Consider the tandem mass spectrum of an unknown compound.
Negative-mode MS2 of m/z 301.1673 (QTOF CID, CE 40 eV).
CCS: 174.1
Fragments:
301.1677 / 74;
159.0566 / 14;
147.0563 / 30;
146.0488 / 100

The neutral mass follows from [M-H]- as 301.1673 + 1.0073 = 302.1746 Da.
Formula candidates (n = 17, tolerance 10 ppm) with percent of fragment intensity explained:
C8H24ClFN8O 0.0 ppm, 10%
C16H22N4O2 +1.0 ppm, 100%
C9H19FN10O +6.1 ppm, 90%
Given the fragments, C16H22N4O2 is the most plausible formula (+1.0 ppm; RDBE 8).
Which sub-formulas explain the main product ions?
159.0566 C9H7N2O-, loss of C7H14N2O
147.0563 C8H7N2O-, loss of C8H14N2O
146.0488 C8H6N2O-, loss of C8H15N2O
Substructures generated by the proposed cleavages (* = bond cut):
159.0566 *CCc1ccc2[nH]c(=O)[nH]c2c1
147.0563 *Cc1ccc2[nH]c(=O)[nH]c2c1
146.0488 *Cc1ccc2[nH]c(=O)[nH]c2c1
Result: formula C16H22N4O2, SMILES CC1CNCCN1C(=O)CCCc1ccc2[nH]c(=O)[nH]c2c1
